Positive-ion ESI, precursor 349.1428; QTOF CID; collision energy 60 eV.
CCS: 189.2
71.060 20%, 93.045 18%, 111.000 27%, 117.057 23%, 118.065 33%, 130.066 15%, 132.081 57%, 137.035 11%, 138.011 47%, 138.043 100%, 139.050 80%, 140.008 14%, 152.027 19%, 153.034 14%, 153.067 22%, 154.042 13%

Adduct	[M+H]+
Neutral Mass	348.1353
Candidate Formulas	C10H20F4N6OS (-0.1 ppm), C17H21ClN4O2 (+0.6 ppm), C17H29ClOS2 (+2.0 ppm), C12H23F3N2O4S (+7.1 ppm); 82 CHNOPSFCl formulas within 10 ppm
Formula	C17H21ClN4O2
Fragments	153.067 C7H9N2O2+, 152.027 C8H7ClN+, 139.050 C6H7N2O2+, 138.011 C7H5ClN+, 132.081 C9H10N+, 118.065 C8H8N+, 117.057 C8H7N+, 111.000 C6H4Cl+
Smiles	COc1c(C(=O)N2CCN(c3ccc(Cl)cc3)CC2)c(C)nn1C
